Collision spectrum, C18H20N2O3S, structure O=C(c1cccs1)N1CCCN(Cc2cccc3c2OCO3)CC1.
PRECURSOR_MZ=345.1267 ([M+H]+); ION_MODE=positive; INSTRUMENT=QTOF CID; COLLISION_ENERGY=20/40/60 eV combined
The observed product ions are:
| m/z | rel. int. | ion |
|---|---|---|
| 77.0388 | 162 | C6H5+ |
| 79.0543 | 79 | C6H7+ |
| 105.0338 | 59 | C7H5O+ |
| 110.9903 | 37 | C5H3OS+ |
| 135.0447 | 999 | C8H7O2+ |
| 209.0747 | 26 | C10H13N2OS+ |
| 345.1272 | 360 | C18H21N2O3S+ |
